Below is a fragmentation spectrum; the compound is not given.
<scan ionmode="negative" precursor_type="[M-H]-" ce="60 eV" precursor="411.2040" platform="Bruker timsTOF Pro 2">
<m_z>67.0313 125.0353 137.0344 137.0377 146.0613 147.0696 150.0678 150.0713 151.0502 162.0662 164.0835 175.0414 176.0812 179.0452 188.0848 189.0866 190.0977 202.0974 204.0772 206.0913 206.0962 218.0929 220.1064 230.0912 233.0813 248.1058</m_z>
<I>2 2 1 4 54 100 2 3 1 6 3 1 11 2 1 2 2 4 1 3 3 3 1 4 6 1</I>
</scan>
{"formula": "C22H28N4O4", "smiles": "COc1ccc2c(c1)CCCN2C(=O)CCc1c(C)nc(N2CCOCC2)[nH]c1=O"}
